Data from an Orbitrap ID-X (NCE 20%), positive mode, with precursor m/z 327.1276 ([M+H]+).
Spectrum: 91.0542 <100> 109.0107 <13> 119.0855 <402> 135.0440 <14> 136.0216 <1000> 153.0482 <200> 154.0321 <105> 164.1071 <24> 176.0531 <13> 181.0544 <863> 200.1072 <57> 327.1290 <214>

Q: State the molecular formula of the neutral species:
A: C17H18N4OS
Q: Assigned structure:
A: c1ccc(-n2cc(CNC(=O)C(CC)c3ccccc3)nn2)s1
